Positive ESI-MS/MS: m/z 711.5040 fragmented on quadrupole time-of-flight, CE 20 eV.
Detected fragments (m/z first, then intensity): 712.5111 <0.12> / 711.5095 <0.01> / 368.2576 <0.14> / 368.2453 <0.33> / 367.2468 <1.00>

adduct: [2M+Na]+
formula: C20H32N4O
precursor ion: C40H64N8NaO2+
fragments: 367.2468 C20H32N4NaO+
